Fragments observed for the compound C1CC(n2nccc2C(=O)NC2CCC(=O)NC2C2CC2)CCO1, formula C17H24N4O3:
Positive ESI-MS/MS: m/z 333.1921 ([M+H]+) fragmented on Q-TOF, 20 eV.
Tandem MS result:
83.050,76 [C5H7O+]
85.065,23 [C5H9O+]
93.071,22 [C7H9+]
95.025,55 [C4H3N2O+]
95.087,29 [C7H11+]
112.051,103 [C4H6N3O+]
121.065,33 [C8H9O+]
137.107,118 [C8H13N2+]
138.092,1000 [C8H12NO+]
139.074,24
179.083,26 [C9H11N2O2+]
204.113,88 [C11H14N3O+]
231.125,168 [C12H15N4O+]
232.109,201 [C12H14N3O2+]
249.135,912 [C12H17N4O2+]
250.129,35
261.137,52 [C13H17N4O2+]
316.168,37 [C17H22N3O3+]
333.193,654 [C17H25N4O3+]
